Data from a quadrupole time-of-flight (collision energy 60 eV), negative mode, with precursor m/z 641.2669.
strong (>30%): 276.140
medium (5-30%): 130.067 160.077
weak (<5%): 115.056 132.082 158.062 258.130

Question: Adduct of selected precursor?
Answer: [2M-H]-
Question: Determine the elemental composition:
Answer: C20H19NO3
Question: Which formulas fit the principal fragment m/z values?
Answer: 276.140 C19H18NO-; 160.077 C10H10NO-; 130.067 C9H8N-; 115.056 C9H7-
Question: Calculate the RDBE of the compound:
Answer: 12
Question: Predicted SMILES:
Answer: O=C(O)C1CN(C(=O)C2Cc3ccccc3C2)Cc2ccccc21
